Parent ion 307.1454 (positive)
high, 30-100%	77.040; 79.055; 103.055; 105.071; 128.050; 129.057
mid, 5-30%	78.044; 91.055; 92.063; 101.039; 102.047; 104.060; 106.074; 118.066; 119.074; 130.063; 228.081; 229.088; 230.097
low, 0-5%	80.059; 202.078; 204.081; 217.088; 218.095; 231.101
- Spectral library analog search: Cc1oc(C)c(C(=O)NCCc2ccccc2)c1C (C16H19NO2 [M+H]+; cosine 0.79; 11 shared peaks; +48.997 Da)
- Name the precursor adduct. [M+H]+
- Formula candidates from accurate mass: C12H23F4O2P (+3.1 ppm), C19H18N2O2 (+4.2 ppm), C11H19F5N2O2 (+4.8 ppm), C14H16F2N6 (-7.6 ppm), C16H19F5 (-8.4 ppm); 33 CHNOPSFCl formulas within 10 ppm
- Provide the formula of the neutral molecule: C19H18N2O2
- Report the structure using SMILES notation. COCc1cccc(CNC(=O)c2nccc3ccccc23)c1
- Instrument: Bruker timsTOF Pro 2
- Energy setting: 60 eV
